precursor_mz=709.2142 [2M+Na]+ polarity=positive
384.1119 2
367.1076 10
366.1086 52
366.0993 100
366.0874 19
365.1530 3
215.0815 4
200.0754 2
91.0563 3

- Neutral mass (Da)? 343.1132
- Provide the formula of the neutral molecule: C18H15F2N3O2
- Give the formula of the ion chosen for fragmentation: C36H30F4N6NaO4+
- Annotate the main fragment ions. 215.0815 C12H11N2O2+
- Please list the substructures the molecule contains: amide, methoxy, benzene ring, imidazole, aryl fluoride
- SMILES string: COc1cccc(-c2nc(C(=O)Nc3ccc(F)cc3F)c(C)[nH]2)c1
- Instrument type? Bruker timsTOF Pro 2
- Collision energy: 20/40/60 eV combined
- Collision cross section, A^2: 258.2
